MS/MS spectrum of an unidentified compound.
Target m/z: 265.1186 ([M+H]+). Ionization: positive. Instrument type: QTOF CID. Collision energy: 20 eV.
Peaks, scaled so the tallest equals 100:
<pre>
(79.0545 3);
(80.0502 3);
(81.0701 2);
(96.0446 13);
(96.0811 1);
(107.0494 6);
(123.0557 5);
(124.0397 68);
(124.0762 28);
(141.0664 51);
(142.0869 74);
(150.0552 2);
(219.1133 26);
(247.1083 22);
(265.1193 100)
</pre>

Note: [M+H]+ assumed; M = 265.1186 - 1.0073 = 264.1113 Da.
The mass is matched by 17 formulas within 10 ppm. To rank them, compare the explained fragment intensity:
C13H16N2O4 +1.2 ppm, 99%
C7H17N6O3P +5.1 ppm, 91%
C8H17ClN6O2 +4.4 ppm, 73%
Formula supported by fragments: C13H16N2O4, +1.2 ppm, RDBE 7.
Observed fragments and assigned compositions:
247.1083 C13H15N2O3+, loss of water (H2O)
219.1133 C12H15N2O2+, loss of formic acid (or H2O + CO) (CH2O2)
142.0869 C7H12NO2+, loss of C6H5NO2
141.0664 C6H9N2O2+, loss of C7H8O2
124.0762 C7H10NO+, loss of C6H7NO3
124.0397 C6H6NO2+, loss of C7H11NO2
123.0557 C6H7N2O+, loss of C7H10O3
107.0494 C7H7O+, loss of C6H10N2O3
96.0446 C5H6NO+, loss of C8H11NO3
Correct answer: Cc1cc(CC(=O)N2C3CCC2C(C(=O)O)C3)no1 with formula C13H16N2O4
